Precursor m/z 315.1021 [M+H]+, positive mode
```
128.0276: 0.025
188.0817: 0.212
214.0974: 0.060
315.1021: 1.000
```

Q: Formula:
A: C14H14N6OS
Q: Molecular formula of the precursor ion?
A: C14H15N6OS+
Q: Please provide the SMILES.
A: c1coc(-c2ccc(N3CCN(c4nncs4)CC3)nn2)c1
Q: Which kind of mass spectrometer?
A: Orbitrap ID-X
Q: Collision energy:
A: NCE 20
